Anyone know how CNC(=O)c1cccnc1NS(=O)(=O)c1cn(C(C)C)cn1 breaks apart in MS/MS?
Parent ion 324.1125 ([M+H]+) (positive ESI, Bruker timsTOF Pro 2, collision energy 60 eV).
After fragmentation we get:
78.035 511
80.050 389
92.037 481
93.045 902
94.053 316
95.025 242
105.045 628
106.029 237
107.061 723
117.045 345
119.048 535
120.032 897
121.040 645
130.992 436
132.056 999
133.040 819
134.072 378
160.051 878
186.054 290
187.062 750
